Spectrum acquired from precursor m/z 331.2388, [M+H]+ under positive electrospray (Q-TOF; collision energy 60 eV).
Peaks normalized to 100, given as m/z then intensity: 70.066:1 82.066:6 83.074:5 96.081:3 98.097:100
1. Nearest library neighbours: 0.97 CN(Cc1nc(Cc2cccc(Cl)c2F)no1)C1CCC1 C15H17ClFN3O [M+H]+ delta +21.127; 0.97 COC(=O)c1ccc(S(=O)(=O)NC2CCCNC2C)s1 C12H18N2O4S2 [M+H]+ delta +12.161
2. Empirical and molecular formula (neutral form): C20H30N2O2
3. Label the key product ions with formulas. 98.097 C6H12N+, 83.074 C5H9N+, 82.066 C5H8N+
4. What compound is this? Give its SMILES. CCC1(C(=O)N2CCC(Oc3cc(C)ccc3C)CC2)CCCN1
